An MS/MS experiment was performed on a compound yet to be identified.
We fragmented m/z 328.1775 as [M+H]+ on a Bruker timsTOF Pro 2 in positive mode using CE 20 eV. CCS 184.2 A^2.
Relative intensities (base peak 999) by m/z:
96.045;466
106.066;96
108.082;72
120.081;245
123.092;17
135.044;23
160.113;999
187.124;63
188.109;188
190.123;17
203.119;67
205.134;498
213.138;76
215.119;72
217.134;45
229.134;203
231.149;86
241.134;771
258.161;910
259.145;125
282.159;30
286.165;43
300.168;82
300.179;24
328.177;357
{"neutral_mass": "327.1695", "formula": "C17H21N5O2", "smiles": "CC(=O)NCc1cn(C2CCCN(c3ccc(C)cc3)C2=O)nn1"}
